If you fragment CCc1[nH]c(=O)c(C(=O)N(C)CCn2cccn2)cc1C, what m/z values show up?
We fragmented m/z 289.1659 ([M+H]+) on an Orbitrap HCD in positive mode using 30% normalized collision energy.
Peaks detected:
strong (>30%): 221.1284 182.0811
medium (5-30%): 164.0705 126.1024
weak (<5%): 58.0651
